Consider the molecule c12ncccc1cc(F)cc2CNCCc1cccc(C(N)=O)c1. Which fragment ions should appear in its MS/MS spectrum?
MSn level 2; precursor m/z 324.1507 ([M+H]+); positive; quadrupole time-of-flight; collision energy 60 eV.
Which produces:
113.0395 3
133.0457 33
134.0409 13
140.0505 22
158.0415 2 C10H5FN+
159.0486 12 C10H6FN+
160.0566 100 C10H7FN+
